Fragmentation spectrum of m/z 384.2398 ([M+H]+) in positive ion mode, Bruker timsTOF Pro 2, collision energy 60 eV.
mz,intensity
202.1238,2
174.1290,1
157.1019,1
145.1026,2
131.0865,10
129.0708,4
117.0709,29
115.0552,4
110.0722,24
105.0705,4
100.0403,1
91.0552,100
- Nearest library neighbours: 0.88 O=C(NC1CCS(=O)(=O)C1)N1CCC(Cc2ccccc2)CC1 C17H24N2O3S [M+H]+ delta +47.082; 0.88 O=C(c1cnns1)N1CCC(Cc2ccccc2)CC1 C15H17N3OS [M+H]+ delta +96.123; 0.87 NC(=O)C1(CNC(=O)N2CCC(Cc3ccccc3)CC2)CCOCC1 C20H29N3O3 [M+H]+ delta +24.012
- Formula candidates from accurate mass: C21H29N5O2 (+1.0 ppm), C16H29F4N5O (+4.4 ppm), C18H33N5O2S (-7.8 ppm), C18H39ClNO3P (-8.0 ppm); 34 CHNOPSFCl formulas within 10 ppm
- Candidate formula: C21H29N5O2
- Compound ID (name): 4-benzyl-1-[(2S,4R)-4-methoxy-2-(4-methyl-4H-1,2,4-triazol-3-yl)pyrrolidine-1-carbonyl]piperidine
- What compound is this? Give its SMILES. COC1CC(c2nncn2C)N(C(=O)N2CCC(Cc3ccccc3)CC2)C1
